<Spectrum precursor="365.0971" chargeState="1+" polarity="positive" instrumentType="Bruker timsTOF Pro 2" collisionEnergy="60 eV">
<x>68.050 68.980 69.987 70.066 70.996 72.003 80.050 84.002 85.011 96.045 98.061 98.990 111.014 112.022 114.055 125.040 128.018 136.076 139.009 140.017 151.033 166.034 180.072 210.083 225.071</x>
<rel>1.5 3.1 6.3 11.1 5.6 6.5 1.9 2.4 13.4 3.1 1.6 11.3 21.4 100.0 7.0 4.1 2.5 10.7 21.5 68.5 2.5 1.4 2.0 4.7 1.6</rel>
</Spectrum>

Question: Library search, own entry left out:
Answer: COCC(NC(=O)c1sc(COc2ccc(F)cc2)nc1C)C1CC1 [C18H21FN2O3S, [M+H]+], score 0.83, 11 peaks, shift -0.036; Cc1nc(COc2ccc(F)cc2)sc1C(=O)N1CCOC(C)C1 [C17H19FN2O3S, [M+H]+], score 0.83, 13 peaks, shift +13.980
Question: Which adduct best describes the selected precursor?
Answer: [M+H]+
Question: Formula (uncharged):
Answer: C17H17FN2O4S
Question: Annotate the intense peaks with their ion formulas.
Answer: 210.083 C10H14N2OS+, 125.040 C7H6FO+, 114.055 C5H8NO2+, 111.014 C5H5NS+, 70.066 C4H8N+
Question: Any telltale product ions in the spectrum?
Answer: 70.066 = pyrrolinium (proline/pyrrolidine immonium)
Question: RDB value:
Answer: 10
Question: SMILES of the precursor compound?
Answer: Cc1nc(COc2ccc(F)cc2)sc1C(=O)N1CCCC1C(=O)O
